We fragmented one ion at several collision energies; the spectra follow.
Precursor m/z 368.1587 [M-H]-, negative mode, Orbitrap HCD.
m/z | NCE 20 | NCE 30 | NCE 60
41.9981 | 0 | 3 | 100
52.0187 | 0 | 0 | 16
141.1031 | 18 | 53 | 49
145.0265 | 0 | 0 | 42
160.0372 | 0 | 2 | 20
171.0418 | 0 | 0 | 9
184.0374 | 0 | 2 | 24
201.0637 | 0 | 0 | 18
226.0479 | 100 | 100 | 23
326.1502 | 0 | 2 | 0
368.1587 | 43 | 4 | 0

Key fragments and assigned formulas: 201.0637 C9H8F3N2-; 184.0374 C9H5F3N-; 160.0372 C7H5F3N-; 145.0265 C7H4F3-; 141.1031 C7H13N2O-; 52.0187 C3H2N-; 41.9981 CNO-
MolecularFormula: C18H22F3N3O2
Translate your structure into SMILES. O=C(CCC1CCNC1)NC1CC(=O)N(c2cccc(C(F)(F)F)c2)C1
